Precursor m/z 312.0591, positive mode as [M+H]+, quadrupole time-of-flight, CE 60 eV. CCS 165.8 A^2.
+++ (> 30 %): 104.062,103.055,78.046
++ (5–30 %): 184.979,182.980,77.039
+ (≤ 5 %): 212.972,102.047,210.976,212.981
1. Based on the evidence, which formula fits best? C14H18BrNO2
2. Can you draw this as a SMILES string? Cc1cc(C(=O)NCC2(O)CCC2)c(C)cc1Br
